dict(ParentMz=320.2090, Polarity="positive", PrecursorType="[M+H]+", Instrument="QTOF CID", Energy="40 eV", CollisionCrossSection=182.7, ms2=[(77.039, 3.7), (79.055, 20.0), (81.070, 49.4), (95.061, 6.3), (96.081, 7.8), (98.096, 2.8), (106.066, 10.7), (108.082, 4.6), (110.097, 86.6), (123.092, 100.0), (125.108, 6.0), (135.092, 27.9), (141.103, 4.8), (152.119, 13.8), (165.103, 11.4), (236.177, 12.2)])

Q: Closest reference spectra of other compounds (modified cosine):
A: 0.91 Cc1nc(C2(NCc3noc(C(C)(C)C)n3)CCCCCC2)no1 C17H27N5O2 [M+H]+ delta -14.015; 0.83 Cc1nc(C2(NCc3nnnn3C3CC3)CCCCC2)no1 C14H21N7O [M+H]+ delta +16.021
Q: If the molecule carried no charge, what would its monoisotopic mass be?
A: 319.2008
Q: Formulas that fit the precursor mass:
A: C16H25N5O2 (+2.8 ppm), C11H26ClN9 (+5.5 ppm), C11H23F2N9 (-8.5 ppm), C13H26F5N3 (-9.3 ppm), C21H25N3 (-9.8 ppm); 12 CHNOPSFCl formulas within 10 ppm
Q: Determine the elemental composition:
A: C16H25N5O2
Q: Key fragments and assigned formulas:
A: 123.092 C7H11N2+; 110.097 C7H12N+; 81.070 C6H9+
Q: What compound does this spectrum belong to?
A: N-[(5-tert-butyl-1,2,4-oxadiazol-3-yl)methyl]-1-(5-methyl-1,2,4-oxadiazol-3-yl)cyclohexan-1-amine
Q: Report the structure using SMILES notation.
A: C1CCCC(NCc2noc(C(C)(C)C)n2)(c2noc(C)n2)C1
